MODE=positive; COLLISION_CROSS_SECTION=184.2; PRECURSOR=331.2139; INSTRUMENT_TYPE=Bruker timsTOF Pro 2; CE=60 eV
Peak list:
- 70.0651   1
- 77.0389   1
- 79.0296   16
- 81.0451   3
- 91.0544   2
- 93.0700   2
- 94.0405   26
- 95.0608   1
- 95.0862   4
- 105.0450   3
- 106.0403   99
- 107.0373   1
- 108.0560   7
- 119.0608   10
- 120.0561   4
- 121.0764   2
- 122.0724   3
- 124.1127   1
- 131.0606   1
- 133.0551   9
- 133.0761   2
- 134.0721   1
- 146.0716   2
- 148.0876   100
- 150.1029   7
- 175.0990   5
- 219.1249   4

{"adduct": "[M+H]+", "formula": "C18H26N4O2", "smiles": "C1N(C(=O)c2ccnc(N3CCCC3)n2)CCOCC12CCCC2"}
